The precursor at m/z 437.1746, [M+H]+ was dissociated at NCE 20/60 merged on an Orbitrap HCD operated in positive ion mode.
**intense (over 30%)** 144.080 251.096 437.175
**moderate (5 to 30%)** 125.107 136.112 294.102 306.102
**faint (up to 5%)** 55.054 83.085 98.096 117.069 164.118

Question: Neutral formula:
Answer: C22H24N6O2S
Question: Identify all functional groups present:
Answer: amide, aniline nitrogen, benzene ring, indole, piperidine, pyrimidine
Question: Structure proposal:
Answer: c1ccc2[nH]cc(CCNC(=O)c3cc(=O)nc4sc(N5CCCC(C)C5)nn34)c2c1
